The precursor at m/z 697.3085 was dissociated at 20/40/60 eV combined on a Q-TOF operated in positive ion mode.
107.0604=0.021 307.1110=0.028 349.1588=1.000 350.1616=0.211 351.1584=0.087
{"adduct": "[2M+H]+", "formula": "C18H24N2O3S", "precursor_ion": "C36H49N4O6S2+", "smiles": "CCCOc1ccc(S(=O)(=O)NCc2cccnc2)cc1C(C)C"}
